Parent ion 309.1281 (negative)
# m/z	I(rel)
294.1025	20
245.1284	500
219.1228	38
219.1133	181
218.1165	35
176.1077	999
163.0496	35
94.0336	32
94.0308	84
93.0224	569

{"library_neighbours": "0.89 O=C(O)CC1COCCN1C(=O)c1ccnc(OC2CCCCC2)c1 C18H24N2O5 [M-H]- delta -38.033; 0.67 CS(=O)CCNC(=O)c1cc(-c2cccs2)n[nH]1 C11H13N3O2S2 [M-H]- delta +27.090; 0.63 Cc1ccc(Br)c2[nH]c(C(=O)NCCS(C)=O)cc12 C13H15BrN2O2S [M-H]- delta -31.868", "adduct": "[M-H]-", "formula": "C15H22N2O3S", "fragments": "245.1284 C14H17N2O2-; 176.1077 C11H14NO-; 93.0224 C5H3NO-", "smiles": "CS(=O)CCNC(=O)c1ccnc(OC2CCCCC2)c1", "name": "2-(cyclohexyloxy)-N-(2-methanesulfinylethyl)pyridine-4-carboxamide", "instrument": "Bruker timsTOF Pro 2", "collision_energy": "40 eV", "ccs": "185.3"}
